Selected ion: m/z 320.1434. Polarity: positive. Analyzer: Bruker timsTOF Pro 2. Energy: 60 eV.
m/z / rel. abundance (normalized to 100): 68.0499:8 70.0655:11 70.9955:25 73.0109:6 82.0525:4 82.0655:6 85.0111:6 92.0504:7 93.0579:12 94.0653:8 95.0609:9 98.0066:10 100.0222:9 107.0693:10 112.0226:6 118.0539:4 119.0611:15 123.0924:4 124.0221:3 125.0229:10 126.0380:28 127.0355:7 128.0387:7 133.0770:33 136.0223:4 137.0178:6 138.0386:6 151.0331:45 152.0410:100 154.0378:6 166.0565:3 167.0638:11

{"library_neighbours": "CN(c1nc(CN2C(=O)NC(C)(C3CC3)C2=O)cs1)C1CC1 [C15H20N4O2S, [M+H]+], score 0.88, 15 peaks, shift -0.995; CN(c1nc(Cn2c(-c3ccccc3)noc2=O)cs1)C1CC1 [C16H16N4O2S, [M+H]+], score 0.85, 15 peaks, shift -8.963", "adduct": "[M+H]+", "formula": "C16H21N3O2S", "fragments": "167.0638 C8H11N2S+, 152.0410 C7H8N2S+, 151.0331 C7H7N2S+, 93.0579 C6H7N+, 70.0655 C4H8N+", "diagnostic_ions": "70.0655 = pyrrolinium (proline/pyrrolidine immonium)", "groups": "imide, thiazole", "smiles": "CN(c1nc(CN2C(=O)CC3(CCCC3)C2=O)cs1)C1CC1", "name": "2-({2-[cyclopropyl(methyl)amino]-1,3-thiazol-4-yl}methyl)-2-azaspiro[4.4]nonane-1,3-dione"}
